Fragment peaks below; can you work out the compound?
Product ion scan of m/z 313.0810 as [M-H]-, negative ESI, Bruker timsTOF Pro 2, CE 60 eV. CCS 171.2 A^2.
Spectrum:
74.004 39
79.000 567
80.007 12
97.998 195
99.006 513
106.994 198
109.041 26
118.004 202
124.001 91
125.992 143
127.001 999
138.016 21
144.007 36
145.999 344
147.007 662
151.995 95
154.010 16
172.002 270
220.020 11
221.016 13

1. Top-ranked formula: C14H13F3N2O3
2. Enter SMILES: Cc1noc(C)c1C(C)NC(=O)c1cc(F)c(F)c(O)c1F
